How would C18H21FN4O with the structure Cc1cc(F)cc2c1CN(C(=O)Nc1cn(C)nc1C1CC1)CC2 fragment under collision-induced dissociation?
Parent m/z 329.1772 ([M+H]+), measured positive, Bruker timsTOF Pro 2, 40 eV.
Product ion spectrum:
Product m/z = 192.083 174.072 166.103 164.082 149.076 149.059 146.072 137.075 136.087 136.051 123.056 122.072 119.061 109.077 95.061 69.046
Height = 0.03 0.06 0.05 1.00 0.03 0.10 0.02 0.12 0.03 0.59 0.03 0.04 0.06 0.04 0.05 0.03
Ion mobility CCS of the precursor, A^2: 186.7
